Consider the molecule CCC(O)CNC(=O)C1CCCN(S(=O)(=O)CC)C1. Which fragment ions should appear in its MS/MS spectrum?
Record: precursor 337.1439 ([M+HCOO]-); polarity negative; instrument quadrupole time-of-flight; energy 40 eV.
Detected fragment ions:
strong (>30%): 170.118 [C9H16NO2-] 199.145 [C10H19N2O2-]
medium (5-30%): 79.982 [H2NO2S-] 108.010 112.076 [C6H10NO-] 114.056 [C5H8NO2-] 168.100 197.129 [C10H17N2O2-]
weak (<5%): 93.001 [C2H5O2S-] 122.060 [C7H8NO-] 134.027 [C4H8NO2S-] 140.071 [C7H10NO2-] 141.101 [C7H13N2O-] 152.109 [C9H14NO-] 168.107 291.144
